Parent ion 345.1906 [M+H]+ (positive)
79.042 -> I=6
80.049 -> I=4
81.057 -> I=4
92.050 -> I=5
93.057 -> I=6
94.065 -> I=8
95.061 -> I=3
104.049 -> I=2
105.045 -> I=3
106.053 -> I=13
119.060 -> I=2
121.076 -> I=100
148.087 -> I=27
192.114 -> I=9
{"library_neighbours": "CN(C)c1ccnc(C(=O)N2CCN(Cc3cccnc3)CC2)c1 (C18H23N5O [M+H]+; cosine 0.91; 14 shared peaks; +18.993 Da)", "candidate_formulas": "C16H23F3N4O (+2.7 ppm), C12H30Cl2N6O (-7.2 ppm), C17H29ClN2O3 (-9.7 ppm); 44 CHNOPSFCl formulas within 10 ppm", "formula": "C16H23F3N4O", "precursor_ion": "C16H24F3N4O+", "fragments": "192.114 C10H14N3O+; 148.087 C8H10N3+; 121.076 C7H9N2+; 106.053 C6H6N2+; 105.045 C6H5N2+; 94.065 C6H8N+; 92.050 C6H6N+; 80.049 C5H6N+", "smiles": "CN(C)c1ccnc(C(=O)N2CCN(CC(F)(F)F)CC2(C)C)c1", "instrument": "Bruker timsTOF Pro 2", "collision_energy": "60 eV", "ccs": "179.8"}
